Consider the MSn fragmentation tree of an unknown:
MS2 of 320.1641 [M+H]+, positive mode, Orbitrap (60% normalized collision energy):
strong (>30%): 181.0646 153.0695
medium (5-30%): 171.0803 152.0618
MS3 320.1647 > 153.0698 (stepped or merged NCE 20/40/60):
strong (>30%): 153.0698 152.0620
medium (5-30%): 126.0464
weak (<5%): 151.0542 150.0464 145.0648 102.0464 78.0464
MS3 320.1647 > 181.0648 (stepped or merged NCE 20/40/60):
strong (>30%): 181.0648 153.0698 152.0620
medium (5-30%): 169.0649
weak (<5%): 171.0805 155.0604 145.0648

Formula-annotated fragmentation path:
C21H22NO2+ -(C9H13NO2)-> C12H9+
C21H22NO2+ -(C8H13NO)-> C13H9O+
formula: C21H21NO2
smiles: O=C(c1ccc(-c2ccccc2)cc1)N1CC2CC3CC2C1C3O
